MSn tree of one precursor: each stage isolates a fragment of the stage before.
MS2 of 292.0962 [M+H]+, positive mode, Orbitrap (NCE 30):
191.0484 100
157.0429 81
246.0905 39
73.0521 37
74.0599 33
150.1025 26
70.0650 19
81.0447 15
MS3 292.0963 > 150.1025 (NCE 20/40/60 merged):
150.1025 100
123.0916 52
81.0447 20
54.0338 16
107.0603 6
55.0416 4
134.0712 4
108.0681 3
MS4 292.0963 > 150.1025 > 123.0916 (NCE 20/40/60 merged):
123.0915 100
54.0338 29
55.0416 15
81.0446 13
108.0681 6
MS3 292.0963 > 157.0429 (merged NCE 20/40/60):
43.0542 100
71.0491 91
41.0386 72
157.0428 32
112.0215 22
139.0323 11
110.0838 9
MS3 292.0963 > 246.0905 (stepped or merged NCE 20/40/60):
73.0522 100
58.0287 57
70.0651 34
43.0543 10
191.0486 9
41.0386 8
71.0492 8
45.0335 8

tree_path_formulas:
C10H18N3O5S+ -(C4H9NO4)-> C6H9N2OS+
C10H18N3O5S+ -(CH2O2)-> C9H16N3O3S+
Question: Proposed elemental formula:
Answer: C10H17N3O5S
Question: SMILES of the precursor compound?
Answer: COCC(NS(=O)(=O)c1cnc(C(C)C)[nH]1)C(=O)O
